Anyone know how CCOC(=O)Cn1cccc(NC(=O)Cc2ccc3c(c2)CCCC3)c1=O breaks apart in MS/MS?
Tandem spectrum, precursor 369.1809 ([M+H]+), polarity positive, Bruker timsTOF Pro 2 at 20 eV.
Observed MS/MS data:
strong (>30%): 197.093
medium (5-30%): 151.051 351.170 369.182
weak (<5%): 145.102
